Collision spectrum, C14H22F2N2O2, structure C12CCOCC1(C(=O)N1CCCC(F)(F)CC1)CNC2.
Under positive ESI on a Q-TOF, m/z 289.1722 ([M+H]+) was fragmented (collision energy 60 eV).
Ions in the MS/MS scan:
DOMINANT [over 30%]: 77.0399,79.0554,80.0506,82.0667 [C5H8N+],93.0585,94.0657 [C6H8N+],97.0658 [C6H9O+]. INTERMEDIATE [5 to 30%]: 108.0818.
